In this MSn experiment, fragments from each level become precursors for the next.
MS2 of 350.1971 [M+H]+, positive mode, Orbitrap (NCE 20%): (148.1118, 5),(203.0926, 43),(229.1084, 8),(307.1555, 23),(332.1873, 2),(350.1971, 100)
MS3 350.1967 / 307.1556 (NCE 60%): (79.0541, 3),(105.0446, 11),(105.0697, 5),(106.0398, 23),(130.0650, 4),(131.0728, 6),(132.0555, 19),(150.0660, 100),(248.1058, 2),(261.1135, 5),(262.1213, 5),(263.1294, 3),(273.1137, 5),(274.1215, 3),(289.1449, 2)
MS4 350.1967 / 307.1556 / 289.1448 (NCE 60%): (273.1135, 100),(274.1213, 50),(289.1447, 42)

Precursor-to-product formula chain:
C20H24N5O+, minus C2H5N gives C18H19N4O+, minus H2O gives C18H17N4+
Question: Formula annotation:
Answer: C20H23N5O
Question: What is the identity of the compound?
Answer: 1-(2,5-DIMETHYLPHENYL)-4-{7-METHYLPYRAZOLO[1,5-A]PYRIMIDINE-5-CARBONYL}PIPERAZINE
Question: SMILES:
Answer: Cc1ccc(C)c(N2CCN(C(=O)c3cc(C)n4nccc4n3)CC2)c1
